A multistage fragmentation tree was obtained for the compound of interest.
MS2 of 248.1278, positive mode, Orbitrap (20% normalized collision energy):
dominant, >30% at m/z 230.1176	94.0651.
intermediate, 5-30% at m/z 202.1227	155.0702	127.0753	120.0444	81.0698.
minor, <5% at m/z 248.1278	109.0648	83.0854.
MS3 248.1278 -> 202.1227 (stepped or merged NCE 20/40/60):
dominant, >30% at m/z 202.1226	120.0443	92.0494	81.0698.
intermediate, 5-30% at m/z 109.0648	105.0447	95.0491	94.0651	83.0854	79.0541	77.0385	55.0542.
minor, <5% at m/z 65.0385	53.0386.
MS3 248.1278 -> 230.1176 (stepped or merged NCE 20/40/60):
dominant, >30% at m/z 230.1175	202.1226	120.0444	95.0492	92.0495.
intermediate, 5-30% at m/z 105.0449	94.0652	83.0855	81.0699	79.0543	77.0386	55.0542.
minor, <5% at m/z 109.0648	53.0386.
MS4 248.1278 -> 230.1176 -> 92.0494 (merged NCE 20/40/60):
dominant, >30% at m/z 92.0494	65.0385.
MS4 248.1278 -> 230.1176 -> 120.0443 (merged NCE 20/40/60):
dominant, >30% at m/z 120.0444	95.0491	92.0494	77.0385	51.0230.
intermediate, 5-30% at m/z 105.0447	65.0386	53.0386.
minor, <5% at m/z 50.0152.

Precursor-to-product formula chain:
C14H18NO3+ -(CH2O2)-> C13H16NO+
C14H18NO3+ -(H2O)-> C14H16NO2+ -(C8H10O2)-> C6H6N+
C14H18NO3+ -(H2O)-> C14H16NO2+ -(C7H10O)-> C7H6NO+
1. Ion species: [M+H]+
2. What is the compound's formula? C14H17NO3
3. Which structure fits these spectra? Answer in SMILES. O=C(O)C1CCCCC1C(=O)Nc1ccccc1
